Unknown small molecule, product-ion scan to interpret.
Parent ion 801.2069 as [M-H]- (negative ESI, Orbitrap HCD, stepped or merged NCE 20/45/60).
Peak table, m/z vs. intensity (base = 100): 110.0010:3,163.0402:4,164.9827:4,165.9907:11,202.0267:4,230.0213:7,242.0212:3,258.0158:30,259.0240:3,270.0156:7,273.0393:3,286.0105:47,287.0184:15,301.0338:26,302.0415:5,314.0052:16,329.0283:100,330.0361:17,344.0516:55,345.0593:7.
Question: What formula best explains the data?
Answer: C34H42O22
Question: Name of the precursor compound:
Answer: 3-O-[b-D-Apiofuranosyl-(1-2)-[b-D-glucopyranosyl-(
Question: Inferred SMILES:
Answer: COc1cc(-c2oc3cc(O)c(OC)c(O)c3c(=O)c2OC2OC(COC3OC(CO)C(O)C(O)C3O)C(O)C(O)C2OC2OCC(O)(CO)C2O)ccc1O
